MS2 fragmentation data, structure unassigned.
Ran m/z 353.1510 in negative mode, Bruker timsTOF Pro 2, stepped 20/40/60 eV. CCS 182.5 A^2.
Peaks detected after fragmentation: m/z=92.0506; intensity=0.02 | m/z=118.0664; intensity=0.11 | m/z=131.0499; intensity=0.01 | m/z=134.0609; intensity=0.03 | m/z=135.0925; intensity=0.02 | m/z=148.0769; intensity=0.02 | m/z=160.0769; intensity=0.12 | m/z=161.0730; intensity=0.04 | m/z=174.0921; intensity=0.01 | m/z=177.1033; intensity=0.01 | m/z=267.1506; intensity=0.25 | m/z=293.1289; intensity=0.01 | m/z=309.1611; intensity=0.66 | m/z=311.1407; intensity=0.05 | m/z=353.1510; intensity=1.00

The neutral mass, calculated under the [M-H]- assumption, is 353.1510 + 1.0073 = 354.1583 Da.
Of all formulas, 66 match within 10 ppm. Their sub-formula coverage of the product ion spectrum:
C20H22N2O4 +0.9 ppm, 100%
C15H23ClN6O2 +3.3 ppm, 100%
C14H23N6O3P +3.8 ppm, 100%
C13H19FN8O3 +5.3 ppm, 100%
Tie-break: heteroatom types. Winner C20H22N2O4 (+0.9 ppm, RDBE 11); runner-up C15H23ClN6O2 needs more element kinds.
Which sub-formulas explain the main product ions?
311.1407 C18H19N2O3-, loss of ketene (C2H2O)
309.1611 C19H21N2O2-, loss of carbon dioxide (CO2)
267.1506 C17H19N2O-, loss of C3H2O3
161.0730 C9H9N2O-, loss of C11H12O3
160.0769 C10H10NO-, loss of C10H11NO3
118.0664 C8H8N-, loss of C12H13NO4
Bond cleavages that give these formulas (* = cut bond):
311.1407 *Nc1cccc(C(C)NC(=O)CCc2ccc(C(=O)O)cc2)c1
309.1611 *c1ccc(CCC(=O)NC(C)c2cccc(NC(C)=O)c2)cc1
267.1506 *Nc1cccc(C(C)NC(=O)CCc2ccc(*)cc2)c1
160.0769 *C(C)c1cccc(NC(C)=O)c1
Output: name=4-(2-{[1-(3-acetamidophenyl)ethyl]carbamoyl}ethyl)benzoic acid; formula=C20H22N2O4; smiles=CC(=O)Nc1cccc(C(C)NC(=O)CCc2ccc(C(=O)O)cc2)c1
